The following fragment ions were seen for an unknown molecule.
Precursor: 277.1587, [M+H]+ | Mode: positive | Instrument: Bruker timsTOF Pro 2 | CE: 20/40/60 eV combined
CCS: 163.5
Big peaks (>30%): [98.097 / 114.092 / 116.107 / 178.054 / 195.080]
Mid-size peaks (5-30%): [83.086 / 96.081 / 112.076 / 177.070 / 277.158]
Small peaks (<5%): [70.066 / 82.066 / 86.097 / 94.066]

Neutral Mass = 276.1508
Precursor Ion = C12H25N2O3S+
Fragments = 195.080 C6H15N2O3S+; 178.054 C6H12NO3S+; 114.092 C6H12NO+
Formula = C12H24N2O3S
Rdbe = 2
Groups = sulfonamide, morpholine
Smiles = C1CCCCC1NS(=O)(=O)N1CC(C)OC(C)C1
